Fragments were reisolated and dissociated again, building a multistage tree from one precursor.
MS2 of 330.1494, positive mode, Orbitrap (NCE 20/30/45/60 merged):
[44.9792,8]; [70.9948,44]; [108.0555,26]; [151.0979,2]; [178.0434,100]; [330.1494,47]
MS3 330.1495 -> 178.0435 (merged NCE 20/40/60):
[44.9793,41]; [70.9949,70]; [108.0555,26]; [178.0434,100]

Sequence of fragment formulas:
C15H20N7S+ -(C7H12N4)-> C8H8N3S+
Q: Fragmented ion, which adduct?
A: [M+H]+
Q: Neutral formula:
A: C15H19N7S
Q: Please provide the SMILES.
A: n1cnc(C2CCN(Cc3csc(-c4ccn(C)n4)n3)CC2)[nH]1
